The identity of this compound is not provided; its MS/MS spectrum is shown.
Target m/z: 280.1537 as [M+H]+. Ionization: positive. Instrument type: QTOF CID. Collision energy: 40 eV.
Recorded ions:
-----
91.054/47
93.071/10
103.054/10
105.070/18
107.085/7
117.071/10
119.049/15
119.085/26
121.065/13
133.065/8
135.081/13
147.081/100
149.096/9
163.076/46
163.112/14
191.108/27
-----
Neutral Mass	279.1471
Diagnostic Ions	91.054 = benzyl/tropylium
Formula	C15H21NO4
Smiles	CCOc1cc2c(cc1CN(C)CC(=O)O)OC(C)C2
